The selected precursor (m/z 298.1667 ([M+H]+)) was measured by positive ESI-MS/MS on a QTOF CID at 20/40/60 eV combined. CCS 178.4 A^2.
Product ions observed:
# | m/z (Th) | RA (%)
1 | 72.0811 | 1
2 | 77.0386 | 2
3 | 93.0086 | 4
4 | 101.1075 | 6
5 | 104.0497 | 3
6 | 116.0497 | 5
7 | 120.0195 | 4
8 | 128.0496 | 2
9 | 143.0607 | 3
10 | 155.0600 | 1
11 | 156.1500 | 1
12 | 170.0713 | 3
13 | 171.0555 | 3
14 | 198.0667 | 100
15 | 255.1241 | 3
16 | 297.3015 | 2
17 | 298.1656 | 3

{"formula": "C16H19N5O", "smiles": "CN(C)C1CN(C(=O)Nc2cnc(-c3ccccc3)nc2)C1"}
